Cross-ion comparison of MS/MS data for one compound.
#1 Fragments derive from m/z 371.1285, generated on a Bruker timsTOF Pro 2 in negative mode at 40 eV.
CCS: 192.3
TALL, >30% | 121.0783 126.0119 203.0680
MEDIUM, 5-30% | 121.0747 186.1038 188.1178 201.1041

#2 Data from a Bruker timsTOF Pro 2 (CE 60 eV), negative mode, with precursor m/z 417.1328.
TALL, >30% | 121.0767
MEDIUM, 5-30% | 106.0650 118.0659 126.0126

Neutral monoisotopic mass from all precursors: 372.1358 from 371.1285 as [M-H]-, 372.1346 from 417.1328 as [M+HCOO]-.
{"formula": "C19H21ClN4O2", "fragments": "from the [M+HCOO]- precursor, 126.0126 C6H5ClN-, 121.0767 C7H9N2-, 118.0659 C8H8N-, 106.0650 C7H8N-", "smiles": "Cc1ccc(NC(=O)NC2CCCN(c3ccccc3Cl)C2=O)c(C)n1"}
